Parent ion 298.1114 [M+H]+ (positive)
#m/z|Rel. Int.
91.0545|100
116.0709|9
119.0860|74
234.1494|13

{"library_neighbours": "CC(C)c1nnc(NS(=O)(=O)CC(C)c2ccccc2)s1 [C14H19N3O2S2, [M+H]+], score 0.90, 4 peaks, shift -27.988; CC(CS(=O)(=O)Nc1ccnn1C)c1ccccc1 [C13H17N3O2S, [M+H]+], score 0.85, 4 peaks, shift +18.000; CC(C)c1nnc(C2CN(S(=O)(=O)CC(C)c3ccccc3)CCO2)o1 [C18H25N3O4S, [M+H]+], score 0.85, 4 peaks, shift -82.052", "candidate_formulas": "C7H16F5N5S (-1.8 ppm), C14H19NO4S (+2.2 ppm), C15H15N5S (-2.3 ppm), C16H21Cl2N (-3.3 ppm), C11H17F2NO6 (+5.8 ppm); 30 CHNOPSFCl formulas within 10 ppm", "formula": "C14H19NO4S", "fragments": "119.0860 C9H11+; 116.0709 C5H10NO2+; 91.0545 C7H7+", "diagnostic_ions": "91.0545 = benzyl/tropylium", "name": "3-methyl-1-(2-phenylpropanesulfonyl)azetidine-3-carboxylic acid", "smiles": "CC(CS(=O)(=O)N1CC(C)(C(=O)O)C1)c1ccccc1", "instrument": "Bruker timsTOF Pro 2", "collision_energy": "20 eV", "ccs": "158.2"}
